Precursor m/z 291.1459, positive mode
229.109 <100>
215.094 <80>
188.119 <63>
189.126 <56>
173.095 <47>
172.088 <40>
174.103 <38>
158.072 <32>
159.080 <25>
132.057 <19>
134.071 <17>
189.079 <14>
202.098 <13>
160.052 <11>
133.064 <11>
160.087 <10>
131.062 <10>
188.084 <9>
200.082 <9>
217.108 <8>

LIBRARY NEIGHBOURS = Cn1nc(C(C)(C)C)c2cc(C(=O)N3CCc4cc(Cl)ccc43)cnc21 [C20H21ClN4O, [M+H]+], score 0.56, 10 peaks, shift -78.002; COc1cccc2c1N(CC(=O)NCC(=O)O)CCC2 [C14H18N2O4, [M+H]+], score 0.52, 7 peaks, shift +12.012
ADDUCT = [M+H]+
CANDIDATE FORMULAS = C11H19FN4O4 (-1.4 ppm), C14H18N4O3 (+2.5 ppm), C12H23N2O4P (-3.2 ppm), C14H26O2S2 (+4.1 ppm), C14H21ClF2N2 (+8.6 ppm); 19 CHNOPSFCl formulas within 10 ppm
FORMULA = C14H18N4O3
SMILES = C(C)(C)(C)c1nn(C)c2ncc(C(=O)NCC(=O)O)cc12
NAME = 2-({3-tert-butyl-1-methyl-1H-pyrazolo[3,4-b]pyridin-5-yl}formamido)acetic acid
INSTRUMENT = Bruker timsTOF Pro 2
COLLISION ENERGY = 60 eV
CCS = 175.1
